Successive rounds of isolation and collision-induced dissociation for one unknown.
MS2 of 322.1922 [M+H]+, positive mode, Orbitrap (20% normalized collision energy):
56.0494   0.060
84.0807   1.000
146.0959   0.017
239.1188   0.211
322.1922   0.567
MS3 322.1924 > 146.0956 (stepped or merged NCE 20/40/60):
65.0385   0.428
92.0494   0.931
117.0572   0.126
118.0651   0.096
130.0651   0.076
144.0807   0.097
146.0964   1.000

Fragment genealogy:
C17H25FN3O2+ -(C7H13FN2O2)-> C10H12N+
What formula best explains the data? C17H24FN3O2
Structure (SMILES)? O=C(COC1CCNCC1)N1CCN(c2ccc(F)cc2)CC1
